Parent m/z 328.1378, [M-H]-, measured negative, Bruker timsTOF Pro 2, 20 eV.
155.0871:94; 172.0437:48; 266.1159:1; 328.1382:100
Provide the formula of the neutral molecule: C19H23NO2S
Identify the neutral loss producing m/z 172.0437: C12H12
Molecular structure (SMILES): CC(C(=O)NCC1(O)CCSCC1)c1ccc2ccccc2c1
